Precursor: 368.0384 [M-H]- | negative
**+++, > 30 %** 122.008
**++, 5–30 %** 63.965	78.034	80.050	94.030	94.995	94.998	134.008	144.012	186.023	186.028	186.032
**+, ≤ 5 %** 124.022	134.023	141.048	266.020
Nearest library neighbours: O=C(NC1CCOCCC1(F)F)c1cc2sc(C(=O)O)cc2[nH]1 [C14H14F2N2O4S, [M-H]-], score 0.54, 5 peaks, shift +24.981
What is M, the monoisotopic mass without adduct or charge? 369.0453
Which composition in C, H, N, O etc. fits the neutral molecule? C14H15N3O5S2
How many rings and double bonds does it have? 9
Which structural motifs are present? carboxylic acid; amide; aniline nitrogen; sulfonamide; thioether; benzene ring
Structure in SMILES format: CSc1cc(C(=O)O)ccc1NS(=O)(=O)c1cc(C(N)=O)n(C)c1
Which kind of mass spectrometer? Bruker timsTOF Pro 2
CE: 60 eV
CCS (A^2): 177.1
